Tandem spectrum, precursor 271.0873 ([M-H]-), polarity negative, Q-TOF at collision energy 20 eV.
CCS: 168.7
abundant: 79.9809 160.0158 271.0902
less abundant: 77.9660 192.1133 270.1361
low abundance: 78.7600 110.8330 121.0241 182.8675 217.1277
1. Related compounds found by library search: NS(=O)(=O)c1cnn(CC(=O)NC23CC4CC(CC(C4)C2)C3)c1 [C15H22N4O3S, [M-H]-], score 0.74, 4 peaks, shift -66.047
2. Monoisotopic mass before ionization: 272.0943
3. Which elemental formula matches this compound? C10H16N4O3S
4. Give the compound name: N-(3-methylcyclobutyl)-2-(4-sulfamoyl-1H-pyrazol-1-yl)acetamide
5. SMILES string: C(=O)(Cn1cc(S(N)(=O)=O)cn1)NC1CC(C)C1
